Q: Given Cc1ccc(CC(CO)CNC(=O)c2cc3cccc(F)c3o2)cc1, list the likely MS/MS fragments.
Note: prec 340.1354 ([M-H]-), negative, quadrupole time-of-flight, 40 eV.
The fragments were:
large (30-100%):
135.026 [C8H4FO-], 147.080 [C10H11O-]
medium (5-30%):
145.067, 147.085, 220.148
Ion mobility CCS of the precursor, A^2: 199.3
